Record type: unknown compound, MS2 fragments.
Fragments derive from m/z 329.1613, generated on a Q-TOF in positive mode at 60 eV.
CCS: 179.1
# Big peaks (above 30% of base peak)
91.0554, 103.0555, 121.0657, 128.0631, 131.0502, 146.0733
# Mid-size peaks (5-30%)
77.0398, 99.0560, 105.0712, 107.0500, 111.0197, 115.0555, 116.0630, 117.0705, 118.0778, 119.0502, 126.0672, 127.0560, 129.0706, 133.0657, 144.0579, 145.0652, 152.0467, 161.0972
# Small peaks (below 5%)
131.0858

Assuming [M+H]+, what neutral mass results? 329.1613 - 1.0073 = 328.1540 Da.
With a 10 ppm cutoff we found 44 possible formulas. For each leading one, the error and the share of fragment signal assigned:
C10H20N10OS -0.6 ppm, 100%
C17H20N4O3 +1.5 ppm, 100%
C14H21FN4O4 -2.0 ppm, 100%
C11H21N8O2P +4.6 ppm, 100%
Result: C17H20N4O3 (+1.5 ppm, RDBE 10). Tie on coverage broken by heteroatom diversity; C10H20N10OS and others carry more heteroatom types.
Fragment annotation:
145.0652 C10H9O+, loss of C7H12N4O2
131.0502 C9H7O+, loss of C8H14N4O2
129.0706 C10H9+, loss of C7H12N4O3
128.0631 C10H8+, loss of C7H13N4O3
127.0560 C10H7+, loss of C7H14N4O3
126.0672 C5H8N3O+, loss of C12H13NO2
121.0657 C8H9O+, loss of C9H12N4O2
103.0555 C8H7+, loss of C9H14N4O3
91.0554 C7H7+, loss of C10H14N4O3; benzyl/tropylium
Correct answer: COc1ccc(C(NC(=O)Nc2cncnc2OC)C2CC2)cc1 with formula C17H20N4O3
